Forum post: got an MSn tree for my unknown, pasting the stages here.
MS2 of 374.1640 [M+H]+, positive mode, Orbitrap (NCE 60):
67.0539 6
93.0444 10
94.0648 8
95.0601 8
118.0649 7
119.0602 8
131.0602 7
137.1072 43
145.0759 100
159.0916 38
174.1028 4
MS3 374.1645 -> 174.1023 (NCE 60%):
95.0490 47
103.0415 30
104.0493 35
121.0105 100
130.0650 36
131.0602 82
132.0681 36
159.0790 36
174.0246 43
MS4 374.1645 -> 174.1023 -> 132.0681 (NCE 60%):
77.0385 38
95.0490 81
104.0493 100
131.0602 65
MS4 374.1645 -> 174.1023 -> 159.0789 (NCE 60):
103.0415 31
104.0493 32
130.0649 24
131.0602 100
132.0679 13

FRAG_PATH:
C18H24N5O2S+ -(C8H12N2O2S)-> C10H12N3+ -(C2H4N)-> C8H8N2+
C18H24N5O2S+ -(C8H12N2O2S)-> C10H12N3+ -(CH3)-> C9H9N3+
1. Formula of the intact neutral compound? C18H23N5O2S
2. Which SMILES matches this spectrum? Cn1nc2c(c1S(=O)(=O)NCCc1nn(C)c3ccccc13)CCCC2
